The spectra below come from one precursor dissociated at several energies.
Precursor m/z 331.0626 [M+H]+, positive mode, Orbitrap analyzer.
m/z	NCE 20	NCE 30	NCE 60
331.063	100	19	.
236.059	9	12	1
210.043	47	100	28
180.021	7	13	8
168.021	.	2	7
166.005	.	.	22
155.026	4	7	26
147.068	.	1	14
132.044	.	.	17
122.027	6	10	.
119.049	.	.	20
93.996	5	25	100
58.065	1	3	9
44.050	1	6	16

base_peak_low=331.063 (C12H16ClN4O3S+); base_peak_high=93.996 (CH4NO2S+)
Formula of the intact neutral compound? C12H15ClN4O3S
Structure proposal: CNS(=O)(=O)CCn1cc(-c2ccc(OC)cc2Cl)nn1
